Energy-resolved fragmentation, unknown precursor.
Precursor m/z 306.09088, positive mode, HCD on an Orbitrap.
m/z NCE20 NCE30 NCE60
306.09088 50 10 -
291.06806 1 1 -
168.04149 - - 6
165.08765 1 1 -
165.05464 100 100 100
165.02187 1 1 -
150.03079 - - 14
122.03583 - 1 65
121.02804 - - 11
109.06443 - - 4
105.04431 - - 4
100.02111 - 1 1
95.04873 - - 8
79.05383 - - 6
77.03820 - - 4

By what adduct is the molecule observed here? [M+H]+. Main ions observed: 165.05464 C9H9O3+; 121.02804 C7H5O2+. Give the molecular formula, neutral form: C14H15N3O3S. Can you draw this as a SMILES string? c1(OC)cccc(C(=O)Nc2nnc(C3CC3)s2)c1OC.
